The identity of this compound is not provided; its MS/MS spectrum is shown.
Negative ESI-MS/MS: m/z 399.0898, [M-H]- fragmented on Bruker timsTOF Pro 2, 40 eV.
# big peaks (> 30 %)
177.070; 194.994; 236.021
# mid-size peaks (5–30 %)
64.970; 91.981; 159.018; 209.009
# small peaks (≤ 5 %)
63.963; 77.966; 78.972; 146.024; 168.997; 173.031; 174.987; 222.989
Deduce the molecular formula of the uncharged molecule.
C14H20ClF3N4O2S
Please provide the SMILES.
O=S(=O)(NCCNc1ncc(C(F)(F)F)cc1Cl)N1CCCCCC1
